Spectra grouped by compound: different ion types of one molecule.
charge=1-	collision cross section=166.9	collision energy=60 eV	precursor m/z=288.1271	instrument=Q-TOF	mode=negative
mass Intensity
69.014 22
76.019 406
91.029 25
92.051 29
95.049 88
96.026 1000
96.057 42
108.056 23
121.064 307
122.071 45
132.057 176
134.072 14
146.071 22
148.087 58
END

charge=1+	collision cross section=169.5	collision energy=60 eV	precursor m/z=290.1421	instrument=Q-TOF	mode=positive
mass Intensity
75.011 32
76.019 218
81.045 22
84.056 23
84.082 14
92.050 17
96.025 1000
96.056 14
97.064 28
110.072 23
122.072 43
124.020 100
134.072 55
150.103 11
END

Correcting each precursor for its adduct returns 289.1344 from 288.1271 as [M-H]-, 289.1348 from 290.1421 as [M+H]+.
Question: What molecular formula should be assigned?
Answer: C14H16FN5O
Question: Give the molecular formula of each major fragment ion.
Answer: from the [M-H]- precursor, 148.087 C8H10N3-, 132.057 C7H6N3-, 96.026 C5H3FN-, 95.049 C6H7O-, 76.019 C5H2N-
Question: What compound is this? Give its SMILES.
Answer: Cc1nc(C2CCCCN2C(=O)c2cncc(F)c2)n[nH]1
Question: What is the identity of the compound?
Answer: 3-fluoro-5-[2-(5-methyl-1H-1,2,4-triazol-3-yl)piperidine-1-carbonyl]pyridine
